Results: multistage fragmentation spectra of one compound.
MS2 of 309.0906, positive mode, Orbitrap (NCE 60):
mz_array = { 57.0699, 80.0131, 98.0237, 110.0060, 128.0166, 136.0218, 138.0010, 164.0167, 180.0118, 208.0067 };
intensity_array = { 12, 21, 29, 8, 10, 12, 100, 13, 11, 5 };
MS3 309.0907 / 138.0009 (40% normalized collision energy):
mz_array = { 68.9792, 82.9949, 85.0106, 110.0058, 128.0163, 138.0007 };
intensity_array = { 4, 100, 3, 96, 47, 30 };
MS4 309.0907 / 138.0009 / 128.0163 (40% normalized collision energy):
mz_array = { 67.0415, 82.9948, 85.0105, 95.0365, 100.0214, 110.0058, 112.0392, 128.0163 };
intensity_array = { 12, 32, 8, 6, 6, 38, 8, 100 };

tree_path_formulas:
C14H17N2O4S+, minus C8H13NO3 gives C6H4NOS+
1. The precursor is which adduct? [M+H]+
2. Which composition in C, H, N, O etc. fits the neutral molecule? C14H16N2O4S
3. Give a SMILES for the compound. CCCCN1C(=O)CC(Sc2ncccc2C(=O)O)C1=O
4. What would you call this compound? 2-[(1-butyl-2,5-dioxo-3-pyrrolidinyl)sulfanyl]nicotinic acid
